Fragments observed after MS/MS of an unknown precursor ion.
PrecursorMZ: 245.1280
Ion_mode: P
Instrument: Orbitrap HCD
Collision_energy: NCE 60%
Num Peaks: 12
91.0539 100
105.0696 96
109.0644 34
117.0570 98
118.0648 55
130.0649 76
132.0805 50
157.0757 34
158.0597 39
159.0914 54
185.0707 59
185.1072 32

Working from [M+H]+: M = 245.1280 - 1.0073 = 244.1207 Da.
We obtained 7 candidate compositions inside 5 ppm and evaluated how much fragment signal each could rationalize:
C9H17ClN6 +1.6 ppm, 41%
C14H16N2O2 -1.9 ppm, 100%
C6H18ClFN6O -3.0 ppm, 45%
C7H13FN8O +4.5 ppm, 100%
C7H16N8S -4.7 ppm, 14%
Candidate C14H16N2O2 preferred (-1.9 ppm, RDBE 8); candidates such as C7H13FN8O achieve the same coverage only with more heteroatom kinds.
Assigned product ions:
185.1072 C12H13N2+, loss of C2H4O2
185.0707 C11H9N2O+, loss of C3H8O
159.0914 C10H11N2+, loss of C4H6O2
157.0757 C10H9N2+, loss of C4H8O2
91.0539 C7H7+, loss of C7H10N2O2
Explained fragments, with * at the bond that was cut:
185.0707 *C(=O)c1cnn(-c2ccc(C)cc2)c1*
159.0914 *c1cnn(-c2ccc(C)cc2)c1*
157.0757 *c1cnn(-c2ccc(C)cc2)c1*
91.0539 *c1ccc(C)cc1
Matched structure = 1-(4-methylphenyl)-5-(propan-2-yl)-1H-pyrazole-4-carboxylic acid, C14H16N2O2, C(=O)(O)c1cnn(-c2ccc(C)cc2)c1C(C)C
